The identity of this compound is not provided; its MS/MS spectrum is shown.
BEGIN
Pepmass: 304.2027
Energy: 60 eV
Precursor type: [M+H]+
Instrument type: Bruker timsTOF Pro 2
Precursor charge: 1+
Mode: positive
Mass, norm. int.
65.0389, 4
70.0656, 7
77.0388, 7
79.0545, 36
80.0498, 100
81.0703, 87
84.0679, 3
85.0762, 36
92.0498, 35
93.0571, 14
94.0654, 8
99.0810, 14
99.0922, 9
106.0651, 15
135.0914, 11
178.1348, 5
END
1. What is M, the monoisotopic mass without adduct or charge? 303.1947
2. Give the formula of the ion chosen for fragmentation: C17H26N3O2+
3. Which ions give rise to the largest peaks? 106.0651 C7H8N+, 99.0810 C6H11O+, 93.0571 C6H7N+, 92.0498 C6H6N+, 85.0762 C4H9N2+, 81.0703 C6H9+, 80.0498 C5H6N+, 79.0545 C6H7+
4. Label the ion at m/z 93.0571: C6H7N+
5. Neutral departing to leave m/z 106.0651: C10H18N2O2
6. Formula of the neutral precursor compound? C17H25N3O2
7. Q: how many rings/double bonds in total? 7
8. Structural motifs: amide, alcohol, tertiary amine, pyridine, piperazine
9. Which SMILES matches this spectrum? O=C(N1CCN(Cc2ccncc2)CC1)C1(O)CCCCC1
10. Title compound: 1-{4-[(pyridin-4-yl)methyl]piperazine-1-carbonyl}cyclohexan-1-ol
